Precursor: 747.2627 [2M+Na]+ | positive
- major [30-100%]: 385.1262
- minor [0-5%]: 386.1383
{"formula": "C18H17F3N4O", "instrument": "Bruker timsTOF Pro 2", "collision_energy": "40 eV"}
